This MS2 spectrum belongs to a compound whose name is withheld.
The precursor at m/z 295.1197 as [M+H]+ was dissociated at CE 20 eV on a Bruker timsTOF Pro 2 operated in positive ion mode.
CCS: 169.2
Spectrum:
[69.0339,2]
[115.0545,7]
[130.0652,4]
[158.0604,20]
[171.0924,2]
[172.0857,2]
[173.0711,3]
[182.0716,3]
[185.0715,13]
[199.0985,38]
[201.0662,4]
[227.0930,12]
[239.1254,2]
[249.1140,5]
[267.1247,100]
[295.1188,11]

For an [M+H]+ ion, the uncharged species has mass 295.1197 - 1.0073 = 294.1124 Da.
10 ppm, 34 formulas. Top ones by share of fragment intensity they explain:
C8H16ClFN8O +1.6 ppm, 95%
C16H14N4O2 +2.5 ppm, 98%
C9H11FN10O +7.8 ppm, 96%
Fragment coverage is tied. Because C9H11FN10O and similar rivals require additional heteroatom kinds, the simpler C16H14N4O2 is chosen (+2.5 ppm; RDBE 12).
Formulas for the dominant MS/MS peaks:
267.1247 C15H15N4O+, loss of carbon monoxide (CO)
249.1140 C15H13N4+, loss of CH2O2
227.0930 C12H11N4O+, loss of C4H4O
185.0715 C11H9N2O+, loss of C5H6N2O
173.0711 C10H9N2O+, loss of C6H6N2O
Observed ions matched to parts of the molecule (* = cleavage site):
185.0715 *Cn1nc(-c2ccccc2)ccc1=O
173.0711 *n1nc(-c2ccccc2)ccc1=O
Structure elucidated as O=c1ccc(-c2ccccc2)nn1Cc1noc(C2CC2)n1; its formula is C16H14N4O2.
